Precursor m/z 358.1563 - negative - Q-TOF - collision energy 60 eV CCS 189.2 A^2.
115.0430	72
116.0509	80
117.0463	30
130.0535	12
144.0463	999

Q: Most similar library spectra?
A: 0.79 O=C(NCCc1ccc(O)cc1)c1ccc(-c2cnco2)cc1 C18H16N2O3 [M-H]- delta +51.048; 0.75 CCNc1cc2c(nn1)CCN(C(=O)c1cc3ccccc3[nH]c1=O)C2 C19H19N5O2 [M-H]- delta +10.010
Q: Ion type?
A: [M-H]-
Q: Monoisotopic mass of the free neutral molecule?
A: 359.1634
Q: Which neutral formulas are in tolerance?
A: C22H21N3O2 (+0.6 ppm), C16H27Cl2N5 (-2.2 ppm), C13H28Cl2FN5O (-5.3 ppm), C16H26ClN3O4 (+6.7 ppm); 65 CHNOPSFCl formulas within 10 ppm
Q: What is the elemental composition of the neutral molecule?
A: C22H21N3O2
Q: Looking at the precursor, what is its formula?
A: C22H20N3O2-
Q: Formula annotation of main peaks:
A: 144.0463 C9H6NO-, 116.0509 C8H6N-, 115.0430 C8H5N-
Q: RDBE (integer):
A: 14
Q: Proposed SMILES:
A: O=C(c1cc2ccccc2c(=O)[nH]1)N1CC2CCCCN2c2ccccc21
